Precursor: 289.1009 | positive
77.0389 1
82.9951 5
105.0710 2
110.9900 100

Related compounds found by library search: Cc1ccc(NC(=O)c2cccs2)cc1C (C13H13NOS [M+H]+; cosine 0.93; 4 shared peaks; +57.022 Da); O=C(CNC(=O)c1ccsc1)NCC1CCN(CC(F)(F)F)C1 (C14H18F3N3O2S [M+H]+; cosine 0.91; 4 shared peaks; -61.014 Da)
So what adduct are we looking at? [M+H]+
Neutral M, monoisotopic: 288.0932
Deduce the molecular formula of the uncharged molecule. C15H16N2O2S
Can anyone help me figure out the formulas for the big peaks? 110.9900 C5H3OS+, 82.9951 C4H3S+
Identified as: N-(2,6-dimethylphenyl)-2-[(thiophen-2-yl)formamido]acetamide
Structure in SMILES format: Cc1cccc(C)c1NC(=O)CNC(=O)c1cccs1
MS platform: Bruker timsTOF Pro 2
CE: 60 eV
Collision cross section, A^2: 234.0
